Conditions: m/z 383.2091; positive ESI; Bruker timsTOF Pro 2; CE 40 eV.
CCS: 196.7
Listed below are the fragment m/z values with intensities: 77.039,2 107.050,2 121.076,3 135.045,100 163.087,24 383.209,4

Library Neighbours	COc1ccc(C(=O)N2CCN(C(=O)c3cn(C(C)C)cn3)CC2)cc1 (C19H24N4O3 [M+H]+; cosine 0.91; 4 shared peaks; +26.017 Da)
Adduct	[M+H]+
Neutral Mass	382.2005
Formula	C21H26N4O3
Fragments	163.087 C9H11N2O+; 135.045 C8H7O2+; 121.076 C7H9N2+
Rdbe	11
Smiles	COc1ccc(C(=O)N2CCN(C(=O)c3cnc4n3C(C)CCC4)CC2)cc1
